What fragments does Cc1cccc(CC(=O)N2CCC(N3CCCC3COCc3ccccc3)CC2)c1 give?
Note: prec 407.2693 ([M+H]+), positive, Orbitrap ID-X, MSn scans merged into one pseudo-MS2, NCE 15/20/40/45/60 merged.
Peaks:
ion 42.0337: 0.03 = C2H4N+
ion 55.0540: 0.14 = C4H7+
ion 56.0492: 0.22 = C3H6N+
ion 67.0538: 0.02 = C5H7+
ion 84.0804: 0.84 = C5H10N+
ion 91.0538: 0.71 = C7H7+
ion 98.0960: 0.06 = C6H12N+
ion 105.0695: 0.18 = C8H9+
ion 110.0960: 0.07 = C7H12N+
ion 124.1117: 0.03 = C8H14N+
ion 140.1066: 0.05 = C8H14NO+
ion 146.0960: 0.04 = C10H12N+
ion 195.1164: 0.03
ion 204.1381: 0.03 = C13H18NO+
ion 299.2118: 0.08 = C19H27N2O+
ion 407.2693: 1.00 = C26H35N2O2+
